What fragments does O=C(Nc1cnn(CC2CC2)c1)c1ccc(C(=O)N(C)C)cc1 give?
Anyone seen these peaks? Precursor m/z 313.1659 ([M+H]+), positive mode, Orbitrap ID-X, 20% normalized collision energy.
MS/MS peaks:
strong (>30%): 259.1190 313.1660
medium (5-30%): 55.0542 176.0708 214.0612 268.1083
weak (<5%): 271.1194
